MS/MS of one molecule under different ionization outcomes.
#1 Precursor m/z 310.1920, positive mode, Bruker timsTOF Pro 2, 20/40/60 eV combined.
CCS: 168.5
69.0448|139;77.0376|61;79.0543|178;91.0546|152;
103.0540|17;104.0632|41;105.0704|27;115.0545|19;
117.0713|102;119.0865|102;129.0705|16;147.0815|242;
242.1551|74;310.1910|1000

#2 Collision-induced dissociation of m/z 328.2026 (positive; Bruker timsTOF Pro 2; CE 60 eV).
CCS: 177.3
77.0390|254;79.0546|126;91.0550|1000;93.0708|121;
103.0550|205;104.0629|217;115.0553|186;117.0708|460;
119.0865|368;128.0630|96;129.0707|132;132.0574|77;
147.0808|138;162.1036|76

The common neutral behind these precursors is 327.1953 from 310.1920 as [M+H-H2O]+; 327.1953 from 328.2026 as [M+H]+.
Q: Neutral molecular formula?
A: C19H25N3O2
Q: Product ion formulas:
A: from the [M+H-H2O]+ precursor, 147.0815 C10H11O+; 117.0713 C9H9+; 91.0546 C7H7+; 79.0543 C6H7+; 69.0448 C3H5N2+
Q: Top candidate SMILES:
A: OC1CC(Cn2cccn2)CC1NCc1cccc2c1COCC2
